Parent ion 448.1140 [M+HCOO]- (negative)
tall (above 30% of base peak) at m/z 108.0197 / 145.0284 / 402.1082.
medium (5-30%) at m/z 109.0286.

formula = C22H17N3O5
fragments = 402.1082 C22H16N3O5-, 108.0197 C4H2N3O-
smiles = C1(Cn2cc(NC(=O)c3cc(=O)c4ccccc4o3)cn2)COc2ccccc2O1
instrument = Orbitrap ID-X
collision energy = NCE 30
